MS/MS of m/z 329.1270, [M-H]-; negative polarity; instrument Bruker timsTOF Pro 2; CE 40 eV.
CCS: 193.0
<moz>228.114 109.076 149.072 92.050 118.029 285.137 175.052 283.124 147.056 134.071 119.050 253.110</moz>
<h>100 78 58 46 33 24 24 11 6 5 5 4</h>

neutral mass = 330.1328
candidate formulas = C16H18N4O4 (+4.5 ppm), C12H22F3N2O3P (+6.9 ppm), C14H18N8S (-9.8 ppm); 58 CHNOPSFCl formulas within 10 ppm
formula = C16H18N4O4
precursor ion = C16H17N4O4-
fragments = 228.114 C13H14N3O-; 149.072 C8H9N2O-; 118.029 C7H4NO-; 109.076 C6H9N2-; 92.050 C6H6N-
smiles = Cc1nn(C)c(C)c1C(=O)Nc1ccc(C(=O)NCC(=O)O)cc1
